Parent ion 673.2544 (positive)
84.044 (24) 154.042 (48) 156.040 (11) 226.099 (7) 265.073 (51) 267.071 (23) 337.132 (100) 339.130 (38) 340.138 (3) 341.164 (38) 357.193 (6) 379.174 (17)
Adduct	[2M+H]+
Neutral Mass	336.1241
Formula	C17H21ClN2O3
Groups	amide, lactam, benzene ring, morpholine, aryl chloride
Smiles	CC1(C)COC(c2cccc(Cl)c2)CN1C(=O)C1CCC(=O)N1
Name	(5S)-5-[2-(3-chlorophenyl)-5,5-dimethylmorpholine-4-carbonyl]pyrrolidin-2-one
Instrument	Bruker timsTOF Pro 2
Collision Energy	20/40/60 eV combined
Ccs	255.5
